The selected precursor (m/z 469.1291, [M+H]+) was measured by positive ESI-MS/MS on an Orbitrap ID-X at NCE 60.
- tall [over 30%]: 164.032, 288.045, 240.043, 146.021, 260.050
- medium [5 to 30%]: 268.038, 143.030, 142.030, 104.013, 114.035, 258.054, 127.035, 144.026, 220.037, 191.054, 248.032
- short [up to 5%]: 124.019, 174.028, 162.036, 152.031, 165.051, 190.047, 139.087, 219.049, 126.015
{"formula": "C21H17F5N4O3", "smiles": "CN1CCCn2c1cc(OCc1cc(F)c(Oc3ccc(C(F)(F)F)nc3)c(F)c1)nc2=O", "name": "Lp-PLA2-IN-1"}
